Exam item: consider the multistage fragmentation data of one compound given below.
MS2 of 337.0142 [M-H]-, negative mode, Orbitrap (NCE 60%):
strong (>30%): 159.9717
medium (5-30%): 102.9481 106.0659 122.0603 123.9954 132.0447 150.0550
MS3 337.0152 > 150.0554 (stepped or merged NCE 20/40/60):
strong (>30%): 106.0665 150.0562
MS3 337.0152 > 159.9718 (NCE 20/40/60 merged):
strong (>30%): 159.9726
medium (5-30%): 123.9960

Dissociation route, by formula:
C15H11Cl2N2O3- -(C7H3Cl2NO)-> C8H8NO2-
C15H11Cl2N2O3- -(C9H7NO3)-> C6H4Cl2N-
FORMULA	C15H12Cl2N2O3
SMILES	O=C(O)Cc1ccc(NC(=O)Nc2ccc(Cl)cc2Cl)cc1
